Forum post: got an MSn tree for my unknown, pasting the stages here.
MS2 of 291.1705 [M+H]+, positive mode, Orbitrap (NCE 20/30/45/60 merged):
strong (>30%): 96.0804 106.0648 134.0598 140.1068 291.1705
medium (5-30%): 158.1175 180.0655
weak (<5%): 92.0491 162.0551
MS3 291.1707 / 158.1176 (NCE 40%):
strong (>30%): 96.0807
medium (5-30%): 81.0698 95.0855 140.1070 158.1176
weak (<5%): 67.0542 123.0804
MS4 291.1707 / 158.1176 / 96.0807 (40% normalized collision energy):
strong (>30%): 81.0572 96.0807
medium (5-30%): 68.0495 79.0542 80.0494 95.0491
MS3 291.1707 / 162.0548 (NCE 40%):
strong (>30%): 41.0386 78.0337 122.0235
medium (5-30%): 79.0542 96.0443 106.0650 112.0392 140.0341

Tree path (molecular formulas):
C16H23N2O3+, minus C8H7NO gives C8H16NO2+, minus C2H6O2 gives C6H10N+
formula: C16H22N2O3
smiles: O=C(O)CCC1CCCN(C(=O)CCc2cccnc2)C1
